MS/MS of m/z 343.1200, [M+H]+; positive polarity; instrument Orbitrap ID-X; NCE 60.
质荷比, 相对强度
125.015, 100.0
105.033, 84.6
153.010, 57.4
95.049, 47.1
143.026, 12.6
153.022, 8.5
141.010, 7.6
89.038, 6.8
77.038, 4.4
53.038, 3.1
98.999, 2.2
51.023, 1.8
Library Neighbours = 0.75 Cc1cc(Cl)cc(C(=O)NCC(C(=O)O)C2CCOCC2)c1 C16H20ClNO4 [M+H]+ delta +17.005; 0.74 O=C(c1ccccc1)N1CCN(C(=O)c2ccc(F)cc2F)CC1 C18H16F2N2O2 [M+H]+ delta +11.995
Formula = C19H19ClN2O2
Precursor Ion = C19H20ClN2O2+
Fragments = 153.010 C8H6ClO+; 125.015 C7H6Cl+; 105.033 C7H5O+
Groups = amide; benzene ring; piperazine; aryl chloride
Smiles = Cc1ccc(Cl)cc1C(=O)N1CCN(C(=O)c2ccccc2)CC1
